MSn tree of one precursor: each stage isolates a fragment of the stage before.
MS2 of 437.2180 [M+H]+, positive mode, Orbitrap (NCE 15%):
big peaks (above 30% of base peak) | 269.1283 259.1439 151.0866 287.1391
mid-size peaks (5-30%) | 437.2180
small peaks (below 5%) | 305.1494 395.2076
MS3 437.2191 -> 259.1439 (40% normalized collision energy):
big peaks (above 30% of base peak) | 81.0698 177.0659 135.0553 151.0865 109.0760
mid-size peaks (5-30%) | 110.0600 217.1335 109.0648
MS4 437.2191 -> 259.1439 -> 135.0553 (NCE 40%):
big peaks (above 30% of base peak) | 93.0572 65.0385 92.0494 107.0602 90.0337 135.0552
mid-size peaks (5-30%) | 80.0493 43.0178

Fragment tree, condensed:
C24H29N4O4+ -(C9H10N2O2)-> C15H19N2O2+ -(C8H12O)-> C7H7N2O+
What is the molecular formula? C24H28N4O4. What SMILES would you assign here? CC(=O)Nc1cccc(NC(=O)C2CCC(C(=O)Nc3cccc(NC(C)=O)c3)CC2)c1.
